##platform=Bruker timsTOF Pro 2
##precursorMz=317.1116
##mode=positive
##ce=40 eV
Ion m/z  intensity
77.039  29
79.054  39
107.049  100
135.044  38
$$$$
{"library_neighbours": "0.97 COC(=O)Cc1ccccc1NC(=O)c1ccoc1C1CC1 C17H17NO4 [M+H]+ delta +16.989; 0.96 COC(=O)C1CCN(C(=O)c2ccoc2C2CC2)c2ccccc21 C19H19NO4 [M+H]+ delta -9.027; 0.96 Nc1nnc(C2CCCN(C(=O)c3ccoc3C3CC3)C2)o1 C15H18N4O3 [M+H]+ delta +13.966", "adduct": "[M+H]+", "neutral_mass": "316.1035", "formula": "C14H15F3N2O3", "fragments": "135.044 C8H7O2+, 107.049 C7H7O+, 79.054 C6H7+", "groups": "amide; pyrrolidine; furan; trifluoromethyl", "smiles": "C1C(C(F)(F)F)C(C(N)=O)CN1C(=O)c1ccoc1C1CC1"}
